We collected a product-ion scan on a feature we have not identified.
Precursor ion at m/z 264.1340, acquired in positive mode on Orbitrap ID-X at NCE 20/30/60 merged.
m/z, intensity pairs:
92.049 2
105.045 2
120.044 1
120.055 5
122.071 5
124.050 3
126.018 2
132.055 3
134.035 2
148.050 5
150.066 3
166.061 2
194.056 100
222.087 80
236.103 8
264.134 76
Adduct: [M+H]+
Formula: C13H17N3O3
Smiles: C(C)OC(=O)c1cc(=O)[nH]c2c1c(C)nn2C(C)C
